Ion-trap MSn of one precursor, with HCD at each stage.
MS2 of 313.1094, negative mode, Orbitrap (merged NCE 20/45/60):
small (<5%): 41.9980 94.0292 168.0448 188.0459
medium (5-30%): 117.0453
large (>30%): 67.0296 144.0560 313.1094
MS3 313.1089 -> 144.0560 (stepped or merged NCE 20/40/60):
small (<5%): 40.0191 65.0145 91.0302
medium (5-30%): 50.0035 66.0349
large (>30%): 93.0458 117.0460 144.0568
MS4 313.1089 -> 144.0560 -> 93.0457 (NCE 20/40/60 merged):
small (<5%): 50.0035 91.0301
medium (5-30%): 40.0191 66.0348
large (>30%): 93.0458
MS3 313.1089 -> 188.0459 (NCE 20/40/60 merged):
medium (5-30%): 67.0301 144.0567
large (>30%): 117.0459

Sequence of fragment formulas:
C19H13N4O- -(C11H7NO)-> C8H6N3- -(C3HN)-> C5H5N2-
- Give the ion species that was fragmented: [M-H]-
- What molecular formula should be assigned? C19H14N4O
- Canonical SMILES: O=C(Nc1ccc2ccccc2c1)c1ccc(-n2cccn2)nc1
